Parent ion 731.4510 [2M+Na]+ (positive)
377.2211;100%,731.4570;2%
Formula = C22H30N2O2
Instrument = Bruker timsTOF Pro 2
Collision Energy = stepped 20/40/60 eV
Ccs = 278.1
